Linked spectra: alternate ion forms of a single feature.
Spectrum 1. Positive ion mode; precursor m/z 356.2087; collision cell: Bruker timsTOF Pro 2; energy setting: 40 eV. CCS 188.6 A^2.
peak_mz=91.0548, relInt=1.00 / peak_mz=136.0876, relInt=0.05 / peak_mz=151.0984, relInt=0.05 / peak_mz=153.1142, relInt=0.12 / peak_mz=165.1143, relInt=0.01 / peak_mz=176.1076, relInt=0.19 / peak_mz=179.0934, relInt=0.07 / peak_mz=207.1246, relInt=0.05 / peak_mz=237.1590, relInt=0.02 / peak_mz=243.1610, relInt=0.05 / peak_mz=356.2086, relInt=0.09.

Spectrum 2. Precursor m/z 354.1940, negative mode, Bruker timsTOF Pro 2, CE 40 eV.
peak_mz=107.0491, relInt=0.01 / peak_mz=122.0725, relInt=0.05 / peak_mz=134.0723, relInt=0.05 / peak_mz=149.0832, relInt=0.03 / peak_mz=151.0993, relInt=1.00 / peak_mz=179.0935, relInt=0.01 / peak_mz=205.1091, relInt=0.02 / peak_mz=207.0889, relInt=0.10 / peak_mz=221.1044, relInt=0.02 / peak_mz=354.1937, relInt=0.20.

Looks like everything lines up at 355.2014 from 356.2087 as [M+H]+; 355.2013 from 354.1940 as [M-H]- neutral.
What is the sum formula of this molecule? C19H25N5O2. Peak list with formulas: from the [M-H]- precursor, 207.0889 C9H11N4O2-; 151.0993 C7H11N4-; 149.0832 C7H9N4-; 134.0723 C7H8N3-; 122.0725 C6H8N3-. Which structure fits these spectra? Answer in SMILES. O=C(C1CN(Cc2ccccc2)CCO1)N1CCC(c2nnc[nH]2)CC1.
